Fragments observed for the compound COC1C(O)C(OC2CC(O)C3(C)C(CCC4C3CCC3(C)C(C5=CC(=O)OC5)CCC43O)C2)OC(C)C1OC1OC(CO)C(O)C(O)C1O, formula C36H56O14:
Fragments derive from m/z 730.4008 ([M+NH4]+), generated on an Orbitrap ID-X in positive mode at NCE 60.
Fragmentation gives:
85.0282   392 [C4H5O2+], 85.0645   553 [C5H9O+], 87.0438   804 [C4H7O2+], 93.0697   350 [C7H9+], 105.0696   349 [C8H9+], 119.0855   408 [C9H11+], 133.1012   420 [C10H13+], 175.1485   1000 [C13H19+]
